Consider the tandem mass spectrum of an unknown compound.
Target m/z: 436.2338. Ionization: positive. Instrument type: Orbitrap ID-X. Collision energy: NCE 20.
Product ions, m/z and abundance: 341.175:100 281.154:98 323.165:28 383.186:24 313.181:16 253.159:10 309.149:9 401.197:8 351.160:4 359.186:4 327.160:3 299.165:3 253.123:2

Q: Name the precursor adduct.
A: [M+NH4]+
Q: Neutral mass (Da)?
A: 418.1992
Q: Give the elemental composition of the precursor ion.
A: C23H34NO7+
Q: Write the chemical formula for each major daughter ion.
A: 383.186 C23H27O5+; 341.175 C21H25O4+; 323.165 C21H23O3+; 313.181 C20H25O3+; 281.154 C19H21O2+
Q: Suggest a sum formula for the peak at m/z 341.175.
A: C21H25O4+
Q: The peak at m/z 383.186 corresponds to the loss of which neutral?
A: H7NO2
Q: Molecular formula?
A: C23H30O7
Q: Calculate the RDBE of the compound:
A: 9
Q: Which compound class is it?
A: Prenol lipids / Diterpenoids
Q: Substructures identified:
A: ester; ketone; phenol; alcohol; methoxy; benzene ring
Q: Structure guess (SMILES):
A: COC(=O)C1(C)CCC(=O)C2(C)c3c(O)cc(C(C)C)cc3C(O)C(OC(C)=O)C12
